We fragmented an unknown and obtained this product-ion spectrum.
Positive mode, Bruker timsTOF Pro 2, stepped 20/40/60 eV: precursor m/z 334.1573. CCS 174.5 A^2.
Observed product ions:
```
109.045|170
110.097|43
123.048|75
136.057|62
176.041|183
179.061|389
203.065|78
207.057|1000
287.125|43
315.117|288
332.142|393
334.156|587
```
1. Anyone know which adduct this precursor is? [M+H]+
2. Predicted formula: C17H20FN3O3
3. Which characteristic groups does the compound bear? amide, urea, benzene ring, piperidine, aryl fluoride
4. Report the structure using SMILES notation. O=C(c1cc(N2CCNC2=O)ccc1F)N1CCC2OCCC2C1
